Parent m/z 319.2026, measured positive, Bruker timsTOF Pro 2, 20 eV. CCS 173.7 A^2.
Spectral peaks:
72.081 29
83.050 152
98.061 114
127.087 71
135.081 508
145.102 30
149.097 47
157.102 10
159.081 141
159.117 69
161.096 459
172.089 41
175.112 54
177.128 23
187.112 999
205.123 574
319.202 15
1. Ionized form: [M+H]+
2. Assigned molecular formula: C18H26N2O3
3. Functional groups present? urea, benzene ring
4. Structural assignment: Cc1ccc(CNC(=O)N(C)C2CC2)c(OCC2CCOC2)c1
